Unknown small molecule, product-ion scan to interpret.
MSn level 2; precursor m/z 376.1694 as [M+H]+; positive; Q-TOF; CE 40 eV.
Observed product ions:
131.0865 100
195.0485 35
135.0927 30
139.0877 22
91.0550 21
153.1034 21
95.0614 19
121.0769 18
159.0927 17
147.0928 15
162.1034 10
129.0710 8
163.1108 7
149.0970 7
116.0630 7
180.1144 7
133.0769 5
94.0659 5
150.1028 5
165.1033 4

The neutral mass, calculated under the [M+H]+ assumption, is 376.1694 - 1.0073 = 375.1621 Da.
Of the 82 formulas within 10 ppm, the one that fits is C19H25N3O3S (+1.2 ppm, RDBE 9).
Main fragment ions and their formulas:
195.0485 C10H11O2S+, loss of C9H15N3O
139.0877 C7H11N2O+, loss of C12H15NO2S
135.0927 C8H11N2+, loss of C11H15NO3S
131.0865 C10H11+, loss of C9H15N3O3S
91.0550 C7H7+, loss of C12H19N3O3S; benzyl/tropylium
The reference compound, Cn1cc(C2CN(S(=O)(=O)c3ccc4c(c3)CCCC4)CC2CO)cn1, has the formula C19H25N3O3S.
